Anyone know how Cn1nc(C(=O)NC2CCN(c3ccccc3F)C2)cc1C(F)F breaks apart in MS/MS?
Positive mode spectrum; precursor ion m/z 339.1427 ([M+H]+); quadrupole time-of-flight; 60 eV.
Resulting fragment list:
mz,I [%],annotation
95.0295,36,C6H4F+
109.0452,9,C7H6F+
122.0406,82,C7H5FN+
124.0563,22,
148.0559,8,C9H7FN+
159.0369,100,C6H5F2N2O+
162.0718,12,C10H9FN+
164.0874,15,C10H11FN+
